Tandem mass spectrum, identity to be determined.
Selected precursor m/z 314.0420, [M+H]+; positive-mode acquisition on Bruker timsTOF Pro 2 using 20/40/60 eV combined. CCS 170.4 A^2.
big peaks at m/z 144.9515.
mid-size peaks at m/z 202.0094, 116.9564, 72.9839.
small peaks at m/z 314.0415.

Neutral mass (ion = [M+H]+): 314.0420 - 1.0073 = 313.0347 Da.
77 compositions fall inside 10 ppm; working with C14H13ClFNO2S (+2.5 ppm; RDBE 8).
Fragment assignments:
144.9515 C5H2ClOS+, loss of C9H12FNO
116.9564 C4H2ClS+, loss of C10H12FNO2
Cleaved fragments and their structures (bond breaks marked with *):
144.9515 *C(=O)c1ccc(Cl)s1
116.9564 *c1ccc(Cl)s1
All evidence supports C14H13ClFNO2S with the connectivity CC(COc1cccc(F)c1)NC(=O)c1ccc(Cl)s1.
